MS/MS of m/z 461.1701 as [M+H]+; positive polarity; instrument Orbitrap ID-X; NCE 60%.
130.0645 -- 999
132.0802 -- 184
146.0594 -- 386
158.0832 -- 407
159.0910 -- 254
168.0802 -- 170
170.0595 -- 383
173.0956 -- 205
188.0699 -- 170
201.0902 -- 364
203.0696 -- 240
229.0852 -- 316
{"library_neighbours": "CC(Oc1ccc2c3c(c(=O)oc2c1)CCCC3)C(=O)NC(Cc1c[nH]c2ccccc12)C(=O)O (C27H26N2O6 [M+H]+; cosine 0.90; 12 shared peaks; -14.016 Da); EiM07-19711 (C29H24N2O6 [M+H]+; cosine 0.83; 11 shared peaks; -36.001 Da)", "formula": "C26H24N2O6", "fragments": "229.0852 C14H13O3+; 203.0696 C12H11O3+; 201.0902 C13H13O2+; 173.0956 C12H13O+; 170.0595 C11H8NO+; 159.0910 C10H11N2+; 158.0832 C10H10N2+; 130.0645 C9H8N+", "class": "Organic acids and derivatives / Carboxylic acids and derivatives", "smiles": "CC(Oc1ccc2c3c(c(=O)oc2c1)CCC3)C(=O)NC(Cc1c[nH]c2ccccc12)C(=O)O", "name": "EiM07-17155"}
